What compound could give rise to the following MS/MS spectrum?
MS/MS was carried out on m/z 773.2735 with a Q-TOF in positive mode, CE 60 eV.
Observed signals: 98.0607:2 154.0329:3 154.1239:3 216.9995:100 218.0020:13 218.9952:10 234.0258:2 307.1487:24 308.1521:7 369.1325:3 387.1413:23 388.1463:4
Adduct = [2M+H]+
Formula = C17H26N2O4S2
Smiles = Cc1sc(C(=O)NC2CCC(=O)NC2C(C)(C)C)cc1CS(C)(=O)=O
